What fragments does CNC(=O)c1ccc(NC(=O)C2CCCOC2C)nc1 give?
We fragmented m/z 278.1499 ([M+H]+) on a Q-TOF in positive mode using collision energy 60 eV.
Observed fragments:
Dominant (>30%) at m/z 78.0343 [C5H4N+] 93.0454 [C5H5N2+] 95.0612 [C5H7N2+] 135.0561 [C7H7N2O+] 152.0829 [C7H10N3O+].
Intermediate (5-30%) at m/z 79.0545 [C6H7+] 80.0494 [C5H6N+] 83.0606 107.0491 [C7H7O+] 121.0401 [C6H5N2O+] 123.0563 [C6H7N2O+] 178.0621 [C8H8N3O2+].
